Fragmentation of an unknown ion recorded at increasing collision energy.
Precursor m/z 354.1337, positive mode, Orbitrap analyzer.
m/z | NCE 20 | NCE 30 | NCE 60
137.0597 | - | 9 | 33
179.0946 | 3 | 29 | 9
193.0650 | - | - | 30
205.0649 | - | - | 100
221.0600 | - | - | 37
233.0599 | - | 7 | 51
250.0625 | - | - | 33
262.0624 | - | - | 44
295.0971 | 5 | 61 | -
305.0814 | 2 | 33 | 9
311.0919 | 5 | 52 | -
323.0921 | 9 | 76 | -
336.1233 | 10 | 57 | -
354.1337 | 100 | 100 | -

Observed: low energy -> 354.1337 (C20H20NO5+) base peak; high energy -> 205.0649 (C15H9O+) base peak.
1. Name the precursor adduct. [M+H]+
2. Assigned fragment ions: 336.1233 C20H18NO4+; 323.0921 C19H15O5+; 311.0919 C18H15O5+; 305.0814 C19H13O4+; 295.0971 C18H15O4+; 262.0624 C17H10O3+; 250.0625 C16H10O3+; 233.0599 C16H9O2+
3. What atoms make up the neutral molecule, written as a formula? C20H19NO5
4. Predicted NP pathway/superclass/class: Alkaloids / Tyrosine alkaloids
5. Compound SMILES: COc1cc2c(cc1O)C1(Cc3ccc4c(c3C1=O)OCO4)N(C)CC2
6. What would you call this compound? Parfumine
7. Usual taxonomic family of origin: Papaveraceae
